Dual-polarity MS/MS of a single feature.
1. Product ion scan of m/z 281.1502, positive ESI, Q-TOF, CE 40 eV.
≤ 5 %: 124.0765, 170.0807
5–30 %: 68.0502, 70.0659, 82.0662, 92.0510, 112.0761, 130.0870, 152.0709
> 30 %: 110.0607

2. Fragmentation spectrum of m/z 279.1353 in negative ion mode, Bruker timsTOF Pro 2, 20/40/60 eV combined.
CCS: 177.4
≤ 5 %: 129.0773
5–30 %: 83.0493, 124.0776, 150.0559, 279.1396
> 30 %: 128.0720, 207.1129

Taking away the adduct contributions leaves 280.1429 from 281.1502 as [M+H]+; 280.1426 from 279.1353 as [M-H]-.
formula: C14H20N2O4
fragments: from the [M+H]+ precursor, 152.0709 C8H10NO2+, 130.0870 C6H12NO2+, 112.0761 C6H10NO+, 110.0607 C6H8NO+, 70.0659 C4H8N+
smiles: Cc1noc(C)c1CCC(=O)N(CCC(=O)O)C1CC1
